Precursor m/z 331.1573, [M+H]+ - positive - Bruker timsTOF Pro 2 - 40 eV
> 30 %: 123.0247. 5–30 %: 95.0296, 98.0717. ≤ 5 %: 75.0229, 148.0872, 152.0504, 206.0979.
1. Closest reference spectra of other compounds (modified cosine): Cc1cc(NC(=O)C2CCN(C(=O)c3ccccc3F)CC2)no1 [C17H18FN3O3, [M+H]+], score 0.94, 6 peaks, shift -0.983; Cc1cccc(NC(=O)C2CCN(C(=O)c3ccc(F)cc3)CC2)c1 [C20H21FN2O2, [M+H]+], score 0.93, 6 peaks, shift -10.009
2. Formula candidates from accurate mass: C17H19FN4O2 (+2.5 ppm), C15H29Cl2FO2 (-8.6 ppm), C15H27N2O2PS (-9.3 ppm); 52 CHNOPSFCl formulas within 10 ppm
3. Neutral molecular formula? C17H19FN4O2
4. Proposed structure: Cn1ccc(NC(=O)C2CCN(C(=O)c3ccc(F)cc3)CC2)n1
